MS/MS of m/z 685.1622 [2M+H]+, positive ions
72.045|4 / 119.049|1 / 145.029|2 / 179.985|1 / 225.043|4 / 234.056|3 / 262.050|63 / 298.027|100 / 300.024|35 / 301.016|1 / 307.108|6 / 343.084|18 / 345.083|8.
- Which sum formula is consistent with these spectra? C18H15ClN2O3
- Which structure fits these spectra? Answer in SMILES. CN(C)C(=O)c1ccc(Cl)c(NC(=O)c2cc3ccccc3o2)c1
- Which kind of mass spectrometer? Bruker timsTOF Pro 2
- Collision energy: 60 eV
- CCS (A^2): 248.7
